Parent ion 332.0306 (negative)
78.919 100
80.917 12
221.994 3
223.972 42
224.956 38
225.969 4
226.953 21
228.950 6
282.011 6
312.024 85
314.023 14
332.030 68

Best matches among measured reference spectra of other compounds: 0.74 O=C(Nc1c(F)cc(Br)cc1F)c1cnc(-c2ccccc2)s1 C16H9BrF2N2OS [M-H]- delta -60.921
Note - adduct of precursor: [M-H]-
neutral_monoisotopic_mass: 333.0376
Which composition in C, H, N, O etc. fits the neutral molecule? C13H17BrFNO3
Formula, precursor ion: C13H16BrFNO3-
What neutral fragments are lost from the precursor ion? FH (hydrogen fluoride) to 312.024
Which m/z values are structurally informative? 78.919 = bromide
Deduced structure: CC(CO)(CO)NC(=O)CCc1ccc(Br)cc1F
Which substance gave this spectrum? 3-(4-bromo-2-fluorophenyl)-N-(1,3-dihydroxy-2-methylpropan-2-yl)propanamide
Instrument: Bruker timsTOF Pro 2
Energy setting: 20/40/60 eV combined
CCS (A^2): 167.7
